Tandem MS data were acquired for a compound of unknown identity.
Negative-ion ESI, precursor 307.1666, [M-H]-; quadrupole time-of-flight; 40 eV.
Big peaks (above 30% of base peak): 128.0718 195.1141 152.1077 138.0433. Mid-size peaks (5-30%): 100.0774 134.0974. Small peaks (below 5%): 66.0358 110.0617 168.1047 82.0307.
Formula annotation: C16H24N2O4. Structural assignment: CC(C)(C)c1cnc(CCC(=O)NC2CCCC2C(=O)O)o1. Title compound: rac-(1R,2S)-2-[3-(5-tert-butyl-1,3-oxazol-2-yl)propanamido]cyclopentane-1-carboxylic acid.
